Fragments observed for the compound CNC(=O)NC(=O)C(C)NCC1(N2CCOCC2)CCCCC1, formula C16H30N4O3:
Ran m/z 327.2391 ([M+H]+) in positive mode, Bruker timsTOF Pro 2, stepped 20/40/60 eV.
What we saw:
88.076 = 20 C4H10NO+; 95.086 = 83 C7H11+; 100.076 = 13 C5H10NO+; 138.128 = 35 C9H16N+; 182.154 = 77 C11H20NO+; 209.129 = 98 C11H17N2O2+; 296.197 = 100 C15H26N3O3+; 327.239 = 13 C16H31N4O3+
CCS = 179.1
